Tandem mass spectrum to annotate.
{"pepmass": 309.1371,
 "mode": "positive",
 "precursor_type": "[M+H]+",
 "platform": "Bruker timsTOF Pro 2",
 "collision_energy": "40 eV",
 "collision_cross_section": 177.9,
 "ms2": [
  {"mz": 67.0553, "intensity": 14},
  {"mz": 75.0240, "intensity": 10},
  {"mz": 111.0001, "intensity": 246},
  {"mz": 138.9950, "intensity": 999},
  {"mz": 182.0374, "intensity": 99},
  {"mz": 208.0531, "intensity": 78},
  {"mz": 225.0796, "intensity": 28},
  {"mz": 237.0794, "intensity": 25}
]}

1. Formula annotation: C16H21ClN2O2
2. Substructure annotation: amide, tertiary amine, benzene ring, piperazine, aryl chloride
3. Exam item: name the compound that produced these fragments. 1-(3-chlorobenzoyl)-4-(oxan-4-yl)piperazine
4. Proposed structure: O=C(c1cccc(Cl)c1)N1CCN(C2CCOCC2)CC1
